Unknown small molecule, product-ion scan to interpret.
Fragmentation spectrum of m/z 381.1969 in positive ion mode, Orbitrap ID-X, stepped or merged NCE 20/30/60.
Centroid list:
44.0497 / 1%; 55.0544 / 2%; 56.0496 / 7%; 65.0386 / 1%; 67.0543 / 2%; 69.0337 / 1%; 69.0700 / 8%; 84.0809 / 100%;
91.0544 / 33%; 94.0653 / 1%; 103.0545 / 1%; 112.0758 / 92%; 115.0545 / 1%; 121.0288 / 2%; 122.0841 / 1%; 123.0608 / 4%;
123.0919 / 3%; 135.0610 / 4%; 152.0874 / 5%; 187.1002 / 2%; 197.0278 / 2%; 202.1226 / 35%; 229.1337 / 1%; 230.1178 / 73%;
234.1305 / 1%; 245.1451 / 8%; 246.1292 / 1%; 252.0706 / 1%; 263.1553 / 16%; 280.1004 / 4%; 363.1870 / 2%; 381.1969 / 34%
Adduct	[M+H-H2O]+
Neutral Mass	398.2006
Precursor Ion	C23H26FN2O2+
Fragments	230.1178 C14H16NO2+; 202.1226 C13H16NO+; 112.0758 C6H10NO+; 91.0544 C7H7+; 84.0809 C5H10N+
Formula	C23H27FN2O3
Groups	amide, alcohol, benzene ring, piperidine, aryl fluoride
Smiles	CC(O)(CNC(=O)C1CCCN(C(=O)Cc2ccccc2)C1)c1ccc(F)cc1
